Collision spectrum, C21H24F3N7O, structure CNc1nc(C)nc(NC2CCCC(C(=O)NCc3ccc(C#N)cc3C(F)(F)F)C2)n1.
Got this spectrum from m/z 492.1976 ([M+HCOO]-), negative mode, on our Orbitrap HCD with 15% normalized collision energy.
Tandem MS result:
446.1907 100 C21H23F3N7O-
386.1723 10 C21H20N7O-
426.1846 6 C21H22F2N7O-
159.0365 3 C9H4FN2-
406.1786 2 C21H21FN7O-
